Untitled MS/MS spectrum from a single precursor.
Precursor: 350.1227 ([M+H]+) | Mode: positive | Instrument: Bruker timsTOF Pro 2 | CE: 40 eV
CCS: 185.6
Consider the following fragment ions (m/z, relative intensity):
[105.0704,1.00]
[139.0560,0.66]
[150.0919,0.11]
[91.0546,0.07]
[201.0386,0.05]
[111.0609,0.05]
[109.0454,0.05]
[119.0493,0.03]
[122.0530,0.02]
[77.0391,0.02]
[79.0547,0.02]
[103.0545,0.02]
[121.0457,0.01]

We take [M+H]+, so the intact neutral weighs 350.1227 - 1.0073 = 349.1154 Da.
Taking C18H20FNO3S from the 80 candidates at 10 ppm (+1.8 ppm error, RDBE 9).
Can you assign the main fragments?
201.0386 C9H10FO2S+, loss of C9H11NO
109.0454 C7H6F+, loss of C11H15NO3S; fluorobenzyl
105.0704 C8H9+, loss of C10H12FNO3S
91.0546 C7H7+, loss of C11H14FNO3S; benzyl/tropylium
Putative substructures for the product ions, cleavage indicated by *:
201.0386 *C(C)c1ccc(S(C)(=O)=O)c(F)c1
105.0704 *Cc1cccc(C)c1
91.0546 *c1cccc(C)c1
All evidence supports C18H20FNO3S with the connectivity Cc1cccc(CC(=O)NC(C)c2ccc(S(C)(=O)=O)c(F)c2)c1.
